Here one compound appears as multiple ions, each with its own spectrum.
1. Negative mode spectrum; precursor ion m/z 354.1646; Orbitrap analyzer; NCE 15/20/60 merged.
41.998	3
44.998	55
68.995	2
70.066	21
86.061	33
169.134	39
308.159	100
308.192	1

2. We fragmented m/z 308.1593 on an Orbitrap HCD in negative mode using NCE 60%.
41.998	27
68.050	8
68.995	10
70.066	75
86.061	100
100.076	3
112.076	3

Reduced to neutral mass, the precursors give 309.1664 from 354.1646 as [M+HCOO]-; 309.1666 from 308.1593 as [M-H]-.
- Give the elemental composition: C13H22F3N3O2
- Fragment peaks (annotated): from the [M+HCOO]- precursor, 308.159 C13H21F3N3O2-; 169.134 C9H17N2O-; 86.061 C4H8NO-; 70.066 C4H8N-; 41.998 CNO-
- Best-matching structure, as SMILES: CC(C)C(=O)N1CCCN(C(=O)NC(C)C(F)(F)F)CC1
